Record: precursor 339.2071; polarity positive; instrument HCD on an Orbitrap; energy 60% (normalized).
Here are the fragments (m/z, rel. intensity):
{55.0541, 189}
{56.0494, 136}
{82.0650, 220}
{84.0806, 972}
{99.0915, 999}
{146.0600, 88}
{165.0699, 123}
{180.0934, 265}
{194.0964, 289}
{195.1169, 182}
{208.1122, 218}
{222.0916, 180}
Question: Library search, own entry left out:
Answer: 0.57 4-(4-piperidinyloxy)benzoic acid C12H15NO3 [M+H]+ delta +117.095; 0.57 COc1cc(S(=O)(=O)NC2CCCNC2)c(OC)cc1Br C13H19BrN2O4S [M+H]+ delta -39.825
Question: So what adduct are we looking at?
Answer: [M+H]+
Question: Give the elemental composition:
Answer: C21H26N2O2
Question: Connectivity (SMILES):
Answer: Cc1cccc(C(O)(C(=O)NN2CCCCC2)c2cccc(C)c2)c1
Question: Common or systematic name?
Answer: 2-hydroxy-2,2-bis(3-methylphenyl)-N-(1-piperidinyl)acetamide
